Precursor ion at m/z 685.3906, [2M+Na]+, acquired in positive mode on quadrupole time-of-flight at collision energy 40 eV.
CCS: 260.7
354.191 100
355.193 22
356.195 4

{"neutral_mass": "331.2008", "formula": "C17H25N5O2", "precursor_ion": "C34H50N10NaO4+"}
